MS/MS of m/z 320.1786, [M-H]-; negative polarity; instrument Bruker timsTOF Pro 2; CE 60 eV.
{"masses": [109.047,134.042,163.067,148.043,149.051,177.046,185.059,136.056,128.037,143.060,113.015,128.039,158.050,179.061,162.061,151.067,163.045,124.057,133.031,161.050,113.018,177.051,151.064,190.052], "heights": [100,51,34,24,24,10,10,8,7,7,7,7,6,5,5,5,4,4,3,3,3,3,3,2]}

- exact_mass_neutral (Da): 321.1853
- Anyone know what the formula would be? C17H24FN3O2
- How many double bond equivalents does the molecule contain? 7
- What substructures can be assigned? amide; aniline nitrogen; benzene ring; aryl fluoride
- Can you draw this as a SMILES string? c1c(C(N)=O)cc(F)c(C)c1NCC(=O)NC1CCCCCC1
